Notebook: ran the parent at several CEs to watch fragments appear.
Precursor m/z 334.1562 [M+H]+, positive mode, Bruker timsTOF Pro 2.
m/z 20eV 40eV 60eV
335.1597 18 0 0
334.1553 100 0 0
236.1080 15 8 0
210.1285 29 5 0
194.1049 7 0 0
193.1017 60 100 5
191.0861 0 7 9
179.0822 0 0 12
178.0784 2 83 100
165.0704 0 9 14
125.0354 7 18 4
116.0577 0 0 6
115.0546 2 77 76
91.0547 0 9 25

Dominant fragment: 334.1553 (C20H20N3O2+) at low energy, 178.0784 (C14H10+) at high energy.
{"fragments": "236.1080 C16H14NO+; 210.1285 C15H16N+; 193.1017 C15H13+; 178.0784 C14H10+; 165.0704 C13H9+; 125.0354 C5H5N2O2+; 115.0546 C9H7+; 91.0547 C7H7+", "formula": "C20H19N3O2", "smiles": "Cc1cc(NC(=O)N2Cc3ccccc3C(c3ccccc3)C2)no1"}
